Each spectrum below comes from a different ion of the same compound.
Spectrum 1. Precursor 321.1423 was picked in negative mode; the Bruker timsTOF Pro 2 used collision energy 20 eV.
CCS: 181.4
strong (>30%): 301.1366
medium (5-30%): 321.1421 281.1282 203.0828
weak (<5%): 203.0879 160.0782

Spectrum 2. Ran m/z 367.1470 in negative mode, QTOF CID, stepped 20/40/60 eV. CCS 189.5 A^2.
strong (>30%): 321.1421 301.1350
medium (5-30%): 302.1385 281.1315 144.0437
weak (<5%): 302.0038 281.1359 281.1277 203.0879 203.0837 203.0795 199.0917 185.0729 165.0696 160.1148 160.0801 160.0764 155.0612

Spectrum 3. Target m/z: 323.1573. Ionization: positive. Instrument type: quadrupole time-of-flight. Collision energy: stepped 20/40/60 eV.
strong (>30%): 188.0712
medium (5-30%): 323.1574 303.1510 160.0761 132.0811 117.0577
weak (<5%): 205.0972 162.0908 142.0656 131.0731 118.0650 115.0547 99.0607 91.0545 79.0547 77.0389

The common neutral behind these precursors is 322.1496 from 321.1423 as [M-H]-, 322.1488 from 367.1470 as [M+HCOO]-, 322.1500 from 323.1573 as [M+H]+.
Q: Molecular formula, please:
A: C17H20F2N2O2
Q: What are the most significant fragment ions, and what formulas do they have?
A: from the [M+HCOO]- precursor, 321.1421 C17H19F2N2O2-; 301.1350 C17H18FN2O2-; 281.1277 C17H17N2O2-; 203.0879 C13H12FO-; 144.0437 C9H6NO-
Q: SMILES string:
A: CN1C(=O)CCc2cc(C(=O)NCC3CCCC3(F)F)ccc21
